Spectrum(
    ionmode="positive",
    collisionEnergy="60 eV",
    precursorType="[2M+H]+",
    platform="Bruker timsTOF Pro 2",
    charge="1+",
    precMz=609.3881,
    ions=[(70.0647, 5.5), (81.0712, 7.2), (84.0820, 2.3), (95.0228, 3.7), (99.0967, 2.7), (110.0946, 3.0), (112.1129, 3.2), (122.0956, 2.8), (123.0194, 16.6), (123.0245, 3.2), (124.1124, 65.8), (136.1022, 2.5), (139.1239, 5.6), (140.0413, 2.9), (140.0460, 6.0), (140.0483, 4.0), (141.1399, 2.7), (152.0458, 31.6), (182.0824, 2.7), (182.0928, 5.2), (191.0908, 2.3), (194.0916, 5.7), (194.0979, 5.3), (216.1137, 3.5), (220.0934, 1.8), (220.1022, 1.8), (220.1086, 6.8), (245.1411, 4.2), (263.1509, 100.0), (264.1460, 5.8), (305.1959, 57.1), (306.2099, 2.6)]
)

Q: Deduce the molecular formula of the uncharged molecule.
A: C16H24N4O2
Q: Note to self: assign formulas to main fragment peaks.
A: 263.1509 C13H19N4O2+; 152.0458 C6H6N3O2+; 124.1124 C8H14N+; 123.0194 C5H3N2O2+; 81.0712 C6H9+
Q: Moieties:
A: amide, tertiary amine, pyrrolidine
Q: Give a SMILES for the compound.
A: CN1CCC2(CCN(C(=O)c3cnc(OC(C)C)cn3)C2)C1
